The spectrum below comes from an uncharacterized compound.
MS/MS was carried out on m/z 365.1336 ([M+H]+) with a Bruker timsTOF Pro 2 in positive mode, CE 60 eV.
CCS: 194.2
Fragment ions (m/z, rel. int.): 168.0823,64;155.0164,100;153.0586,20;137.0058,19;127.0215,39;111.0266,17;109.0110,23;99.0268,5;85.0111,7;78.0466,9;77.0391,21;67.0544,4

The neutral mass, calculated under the [M+H]+ assumption, is 365.1336 - 1.0073 = 364.1263 Da.
Candidates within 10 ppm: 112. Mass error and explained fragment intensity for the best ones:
C19H25O3PS +0.3 ppm, 100%
C18H21FN2O3S +1.7 ppm, 100%
C14H20N8S2 +3.0 ppm, 100%
Tied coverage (C18H21FN2O3S / C14H20N8S2). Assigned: C18H21FN2O3S | +1.7 ppm | RDBE 9
Here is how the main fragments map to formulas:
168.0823 C9H11FNO+, loss of C9H11NO2S
155.0164 C7H7O2S+, loss of C11H15FN2O
127.0215 C6H7OS+, loss of C12H15FN2O2
109.0110 C6H5S+, loss of C12H17FN2O3
77.0391 C6H5+, loss of C12H17FN2O3S; phenyl
Substructures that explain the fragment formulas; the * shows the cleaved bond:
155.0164 *Cc1cc(C(=O)O)sc1C
127.0215 *C(=O)c1cc(*)c(C)s1
109.0110 *Cc1cc(*)sc1C
We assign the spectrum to 4-{[4-(4-fluoro-3-methoxyphenyl)piperazin-1-yl]methyl}-5-methylthiophene-2-carboxylic acid, formula C18H21FN2O3S, SMILES COc1cc(N2CCN(Cc3cc(C(=O)O)sc3C)CC2)ccc1F.
